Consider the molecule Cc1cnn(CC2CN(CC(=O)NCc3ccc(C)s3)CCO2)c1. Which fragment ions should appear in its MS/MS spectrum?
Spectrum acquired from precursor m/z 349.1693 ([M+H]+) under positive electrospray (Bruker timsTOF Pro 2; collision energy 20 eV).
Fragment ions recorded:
peaks = [(111.0268,83,"C6H7S+"),(113.0226,4),(194.1293,19,"C10H16N3O+"),(239.1503,13,"C11H19N4O2+"),(251.1503,8,"C12H19N4O2+"),(349.1699,100,"C17H25N4O2S+")]
